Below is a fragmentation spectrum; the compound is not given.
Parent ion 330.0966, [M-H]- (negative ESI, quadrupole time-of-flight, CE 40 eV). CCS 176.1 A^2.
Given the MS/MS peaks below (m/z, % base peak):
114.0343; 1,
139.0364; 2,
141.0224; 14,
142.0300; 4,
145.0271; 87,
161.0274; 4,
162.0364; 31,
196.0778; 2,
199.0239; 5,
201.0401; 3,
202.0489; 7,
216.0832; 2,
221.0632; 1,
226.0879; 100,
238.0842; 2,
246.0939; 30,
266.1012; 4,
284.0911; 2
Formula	C15H16F3NO4
Smiles	O=C(O)CN(C(=O)c1cccc(C(F)(F)F)c1)C1CCOCC1
